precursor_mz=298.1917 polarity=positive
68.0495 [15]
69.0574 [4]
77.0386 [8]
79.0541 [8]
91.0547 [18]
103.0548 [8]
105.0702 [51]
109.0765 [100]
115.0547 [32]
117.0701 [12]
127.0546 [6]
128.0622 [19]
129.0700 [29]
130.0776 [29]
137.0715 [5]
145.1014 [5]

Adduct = [M+H]+
Formula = C18H23N3O
Fragments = 130.0776 C10H10+; 129.0700 C10H9+; 115.0547 C9H7+; 109.0765 C6H9N2+; 105.0702 C8H9+
Smiles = c1(C)[nH]nc(C)c1CC(=O)N1CCCC1c1ccc(C)cc1
Instrument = Bruker timsTOF Pro 2
Collision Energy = 60 eV
Ccs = 177.4
